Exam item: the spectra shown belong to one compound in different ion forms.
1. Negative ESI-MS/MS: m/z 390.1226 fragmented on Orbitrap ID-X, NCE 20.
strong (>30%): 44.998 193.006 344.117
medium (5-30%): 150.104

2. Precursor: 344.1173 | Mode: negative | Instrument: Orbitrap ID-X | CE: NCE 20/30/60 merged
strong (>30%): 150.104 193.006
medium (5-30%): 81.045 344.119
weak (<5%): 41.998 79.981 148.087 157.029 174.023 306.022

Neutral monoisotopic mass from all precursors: 345.1244 from 390.1226 as [M+HCOO]-; 345.1246 from 344.1173 as [M-H]-.
Q: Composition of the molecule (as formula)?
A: C18H20ClN3O2
Q: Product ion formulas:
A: from the [M-H]- precursor, 193.006 C10H6ClO2-; 150.104 C8H12N3-; 81.045 C4H5N2-
Q: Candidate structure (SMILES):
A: O=C(Cc1cc(Cl)cc2c1OCC2)N1CCCC(c2ccn[nH]2)C1
